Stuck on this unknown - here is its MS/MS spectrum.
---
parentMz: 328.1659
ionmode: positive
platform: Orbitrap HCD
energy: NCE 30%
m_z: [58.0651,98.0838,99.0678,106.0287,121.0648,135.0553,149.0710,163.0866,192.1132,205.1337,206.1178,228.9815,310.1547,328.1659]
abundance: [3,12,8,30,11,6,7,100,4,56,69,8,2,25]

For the [M+H]+ case the neutral comes to 328.1659 - 1.0073 = 327.1586 Da.
18 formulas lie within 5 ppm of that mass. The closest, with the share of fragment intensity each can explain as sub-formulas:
C18H21N3O3 +1.0 ppm, 97%
C15H22FN3O4 -2.5 ppm, 97%
C13H22ClN7O +3.6 ppm, 97%
Parsimony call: C18H21N3O3 (+1.0 ppm, RDBE 10) beats C15H22FN3O4, which covers the fragments equally but needs more heteroatom kinds.
Assigned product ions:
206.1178 C12H16NO2+, loss of C6H6N2O
205.1337 C12H17N2O+, loss of C6H5NO2
163.0866 C9H11N2O+, loss of C9H11NO2
106.0287 C6H4NO+, loss of C12H18N2O2
98.0838 C5H10N2+, loss of C13H12NO3
Structural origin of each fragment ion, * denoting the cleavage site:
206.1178 *CCCNC(=O)COc1ccc(C)cc1
163.0866 *CCCNC(=O)c1cccnc1
106.0287 *C(=O)c1cccnc1
The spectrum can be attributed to N-[3-(2-p-Tolyloxy-acetylamino)-propyl]-nicotinamide, C18H21N3O3, Cc1ccc(OCC(=O)NCCCNC(=O)c2cccnc2)cc1.
